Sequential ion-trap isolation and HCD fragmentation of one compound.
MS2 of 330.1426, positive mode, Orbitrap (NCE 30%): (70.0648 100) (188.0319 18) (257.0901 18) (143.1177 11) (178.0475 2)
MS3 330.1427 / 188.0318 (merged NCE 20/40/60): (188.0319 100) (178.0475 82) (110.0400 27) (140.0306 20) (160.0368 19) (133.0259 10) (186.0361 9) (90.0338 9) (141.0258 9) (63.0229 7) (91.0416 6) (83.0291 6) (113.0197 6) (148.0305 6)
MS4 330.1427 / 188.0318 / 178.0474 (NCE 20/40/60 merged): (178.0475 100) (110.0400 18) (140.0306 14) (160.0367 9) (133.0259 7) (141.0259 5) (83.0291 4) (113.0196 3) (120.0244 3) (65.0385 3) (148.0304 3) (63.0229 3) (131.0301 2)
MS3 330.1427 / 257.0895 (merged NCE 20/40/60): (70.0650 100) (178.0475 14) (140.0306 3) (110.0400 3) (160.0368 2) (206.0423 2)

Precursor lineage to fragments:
C15H19F3N3O2+, minus C7H14N2O gives C8H5F3NO+
C15H19F3N3O2+, minus C3H7NO gives C12H12F3N2O+
ADDUCT: [M+H]+
FORMULA: C15H18F3N3O2
SMILES: CN(C)C(=O)C1CCCN1C(=O)Cc1cccc(C(F)(F)F)n1
